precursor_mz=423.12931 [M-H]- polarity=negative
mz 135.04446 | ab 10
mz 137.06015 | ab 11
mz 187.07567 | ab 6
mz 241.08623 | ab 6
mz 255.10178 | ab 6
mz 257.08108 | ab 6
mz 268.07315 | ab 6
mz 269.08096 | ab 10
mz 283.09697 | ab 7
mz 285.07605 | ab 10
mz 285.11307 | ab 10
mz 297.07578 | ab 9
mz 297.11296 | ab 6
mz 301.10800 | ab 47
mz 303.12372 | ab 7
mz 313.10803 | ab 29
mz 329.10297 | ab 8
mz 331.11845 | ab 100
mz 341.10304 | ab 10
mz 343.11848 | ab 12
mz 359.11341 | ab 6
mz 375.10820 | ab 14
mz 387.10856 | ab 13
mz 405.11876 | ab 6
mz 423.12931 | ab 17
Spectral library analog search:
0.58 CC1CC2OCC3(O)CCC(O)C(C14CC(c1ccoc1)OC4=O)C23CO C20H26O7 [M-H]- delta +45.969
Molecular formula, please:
C20H24O10
Main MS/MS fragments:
387.10856 C20H19O8-, 375.10820 C19H19O8-, 343.11848 C19H19O6-, 341.10304 C19H17O6-, 331.11845 C18H19O6-, 313.10803 C18H17O5-, 301.10800 C17H17O5-, 137.06015 C8H9O2-
Can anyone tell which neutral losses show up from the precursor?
H4O2 (two waters) to 387.10856
Identify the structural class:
Lipids and lipid-like molecules > Prenol lipids
Metabolite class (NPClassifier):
Terpenoids / Triterpenoids / Quassinoids
Connectivity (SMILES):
CC1=CC(=O)C(O)C2(C)C1CC1OC(=O)C(O)C3(O)C4(CO4)C(O)C4(O)OCC13C42
Identified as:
Pasakbumin b
Instrument:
Orbitrap ID-X
Collision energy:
merged NCE 15/20/60
